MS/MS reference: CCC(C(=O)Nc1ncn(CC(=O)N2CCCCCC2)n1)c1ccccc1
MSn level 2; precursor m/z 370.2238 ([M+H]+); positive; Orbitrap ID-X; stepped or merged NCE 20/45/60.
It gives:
* 44.0495 [93]
* 55.0542 [63]
* 56.0496 [42]
* 58.0651 [62]
* 86.0599 [54]
* 91.0542 [635]
* 97.0509 [92]
* 98.0963 [999]
* 100.1120 [80]
* 112.1121 [113]
* 119.0853 [147]
* 125.0456 [58]
* 140.1069 [127]
* 217.1331 [62]
* 224.1508 [350]
* 370.2233 [482]
